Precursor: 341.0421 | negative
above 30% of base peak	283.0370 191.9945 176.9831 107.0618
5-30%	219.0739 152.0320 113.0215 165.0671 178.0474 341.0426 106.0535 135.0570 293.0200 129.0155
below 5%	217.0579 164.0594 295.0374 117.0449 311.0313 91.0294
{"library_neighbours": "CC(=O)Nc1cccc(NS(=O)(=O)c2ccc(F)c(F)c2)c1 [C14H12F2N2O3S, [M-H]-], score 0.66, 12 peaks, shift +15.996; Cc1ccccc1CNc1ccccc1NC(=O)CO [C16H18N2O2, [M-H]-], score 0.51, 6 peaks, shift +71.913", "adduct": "[M-H]-", "formula": "C14H12F2N2O4S", "fragments": "283.0370 C12H9F2N2O2S-, 191.9945 C6H4F2NO2S-, 176.9831 C6H3F2O2S-, 113.0215 C6H3F2-, 107.0618 C6H7N2-", "smiles": "O=S(=O)(Nc1cccc(NC(=O)CO)c1)c1ccc(F)c(F)c1", "instrument": "Bruker timsTOF Pro 2", "collision_energy": "40 eV", "ccs": "171.9"}
